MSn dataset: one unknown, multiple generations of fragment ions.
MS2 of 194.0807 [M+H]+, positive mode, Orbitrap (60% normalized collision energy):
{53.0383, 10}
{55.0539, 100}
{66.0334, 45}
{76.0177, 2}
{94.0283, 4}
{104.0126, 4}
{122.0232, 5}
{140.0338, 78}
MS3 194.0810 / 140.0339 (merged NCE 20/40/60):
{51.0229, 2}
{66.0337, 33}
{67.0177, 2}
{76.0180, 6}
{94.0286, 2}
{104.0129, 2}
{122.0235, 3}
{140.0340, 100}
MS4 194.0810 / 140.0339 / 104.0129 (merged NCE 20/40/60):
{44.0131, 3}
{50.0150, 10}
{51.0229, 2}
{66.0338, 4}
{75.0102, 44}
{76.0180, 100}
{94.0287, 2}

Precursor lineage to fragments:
C10H12NO3+, minus C4H6 gives C6H6NO3+, minus H4O2 gives C6H2NO+
FORMULA	C10H11NO3
SMILES	O=C(O)c1ccnc(OC2CCC2)c1
